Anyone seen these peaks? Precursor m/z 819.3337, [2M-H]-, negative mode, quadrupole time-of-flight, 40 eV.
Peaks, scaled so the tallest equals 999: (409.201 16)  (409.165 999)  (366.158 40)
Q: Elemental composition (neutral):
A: C20H22N6O4
Q: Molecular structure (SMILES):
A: CC1(c2cccc(C(=O)NCC3CCn4ncc(C(N)=O)c4C3)c2)NC(=O)NC1=O
